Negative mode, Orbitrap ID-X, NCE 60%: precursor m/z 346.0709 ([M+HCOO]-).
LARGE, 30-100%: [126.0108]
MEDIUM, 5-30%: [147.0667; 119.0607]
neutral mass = 301.0730
candidate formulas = C14H20ClNS2 (+0.4 ppm), C14H12ClN5O (-1.1 ppm), C8H13F2N3O7 (+1.8 ppm); 28 CHNOPSFCl formulas within 5 ppm
formula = C14H12ClN5O
precursor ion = C15H13ClN5O3-
rdbe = 11
name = N-(4-chlorophenyl)-N'-(1-methyl-1H-1,2,3-benzotriazol-5-yl)urea
smiles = Cn1nnc2cc(NC(=O)Nc3ccc(Cl)cc3)ccc21
